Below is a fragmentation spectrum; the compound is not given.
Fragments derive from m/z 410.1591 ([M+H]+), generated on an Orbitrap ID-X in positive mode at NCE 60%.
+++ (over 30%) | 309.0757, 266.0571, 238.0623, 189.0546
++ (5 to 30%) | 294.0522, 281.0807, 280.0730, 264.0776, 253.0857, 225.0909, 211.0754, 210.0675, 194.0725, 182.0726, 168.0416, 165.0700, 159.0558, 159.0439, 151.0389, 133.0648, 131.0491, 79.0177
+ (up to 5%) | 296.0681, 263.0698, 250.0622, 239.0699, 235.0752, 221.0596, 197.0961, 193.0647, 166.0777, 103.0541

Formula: C23H23NO6
Class: 1-benzopyrans
Smiles: COc1ccc2c(=O)c(Oc3ccc(C(=O)NCC4CCCO4)cc3)c(C)oc2c1
